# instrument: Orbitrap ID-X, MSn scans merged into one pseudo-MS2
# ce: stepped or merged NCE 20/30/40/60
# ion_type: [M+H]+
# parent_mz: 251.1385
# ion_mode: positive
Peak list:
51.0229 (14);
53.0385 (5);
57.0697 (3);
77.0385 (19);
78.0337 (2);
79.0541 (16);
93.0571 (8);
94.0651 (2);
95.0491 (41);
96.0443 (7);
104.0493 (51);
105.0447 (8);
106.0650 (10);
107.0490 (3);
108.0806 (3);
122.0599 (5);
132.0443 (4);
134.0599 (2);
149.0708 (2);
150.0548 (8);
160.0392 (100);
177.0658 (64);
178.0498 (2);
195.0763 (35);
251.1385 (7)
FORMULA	C13H18N2O3
GROUPS	carboxylic acid, urea, benzene ring
SMILES	CC(C)(C)NC(=O)Nc1cc(C(=O)O)ccc1C
NAME	3-[(tert-butylcarbamoyl)amino]-4-methylbenzoic acid
